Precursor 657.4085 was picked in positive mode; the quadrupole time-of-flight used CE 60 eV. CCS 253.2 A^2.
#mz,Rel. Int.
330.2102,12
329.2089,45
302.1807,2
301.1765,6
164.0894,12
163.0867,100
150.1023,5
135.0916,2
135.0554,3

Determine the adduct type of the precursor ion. [2M+H]+. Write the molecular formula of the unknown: C17H24N6O. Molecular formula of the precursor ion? C34H49N12O2+. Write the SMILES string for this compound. Cn1cc(C(=O)NCc2nnc3n2CCCCC3)c(C2CCC2)n1.
